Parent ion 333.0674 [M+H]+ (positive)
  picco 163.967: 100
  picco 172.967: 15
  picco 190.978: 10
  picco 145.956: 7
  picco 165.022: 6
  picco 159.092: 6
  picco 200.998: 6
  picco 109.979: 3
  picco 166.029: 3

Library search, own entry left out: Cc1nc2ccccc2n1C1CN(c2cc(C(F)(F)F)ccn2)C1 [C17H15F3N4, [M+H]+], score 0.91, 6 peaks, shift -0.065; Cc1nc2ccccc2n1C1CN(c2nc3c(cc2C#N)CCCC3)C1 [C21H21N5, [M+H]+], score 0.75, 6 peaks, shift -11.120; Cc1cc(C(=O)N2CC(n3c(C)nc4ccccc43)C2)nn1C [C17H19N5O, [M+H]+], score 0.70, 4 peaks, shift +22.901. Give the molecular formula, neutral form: C16H14Cl2N4. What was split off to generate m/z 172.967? C10H12N2. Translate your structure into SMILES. Cc1nc2ccccc2n1C1CN(c2ncc(Cl)cc2Cl)C1. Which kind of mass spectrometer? Orbitrap ID-X. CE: NCE 60%.
